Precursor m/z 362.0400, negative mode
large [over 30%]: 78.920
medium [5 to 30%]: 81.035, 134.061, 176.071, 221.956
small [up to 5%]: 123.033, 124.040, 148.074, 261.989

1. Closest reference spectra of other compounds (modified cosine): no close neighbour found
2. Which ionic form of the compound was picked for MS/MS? [M-H]-
3. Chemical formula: C17H18BrNO3
4. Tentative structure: Cc1occc1C(=O)NC1(c2ccc(Br)cc2)CCOCC1
5. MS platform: Bruker timsTOF Pro 2
6. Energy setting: 60 eV
7. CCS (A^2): 178.0
